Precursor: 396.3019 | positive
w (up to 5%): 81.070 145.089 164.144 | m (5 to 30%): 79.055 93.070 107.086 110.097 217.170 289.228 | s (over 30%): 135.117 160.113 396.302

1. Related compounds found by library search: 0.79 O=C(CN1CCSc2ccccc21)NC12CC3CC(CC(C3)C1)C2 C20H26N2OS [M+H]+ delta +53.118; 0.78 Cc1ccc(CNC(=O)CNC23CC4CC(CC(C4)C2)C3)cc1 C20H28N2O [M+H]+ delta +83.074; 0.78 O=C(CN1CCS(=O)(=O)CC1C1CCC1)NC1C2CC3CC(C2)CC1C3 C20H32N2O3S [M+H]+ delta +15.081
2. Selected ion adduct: [M+H]+
3. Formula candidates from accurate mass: C25H37N3O (+2.4 ppm), C17H36F3N7 (-9.6 ppm), C17H38FN5O4 (+9.7 ppm); 20 CHNOPSFCl formulas within 10 ppm
4. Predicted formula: C25H37N3O
5. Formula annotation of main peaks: 289.228 C18H29N2O+; 217.170 C14H21N2+; 160.113 C11H14N+; 135.117 C10H15+; 110.097 C7H12N+
6. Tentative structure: Cc1ccccc1NC1CCN(C(C)C(=O)NC23CC4CC(CC(C4)C2)C3)CC1
7. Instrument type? Bruker timsTOF Pro 2
8. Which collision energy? stepped 20/40/60 eV
9. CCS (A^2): 211.8
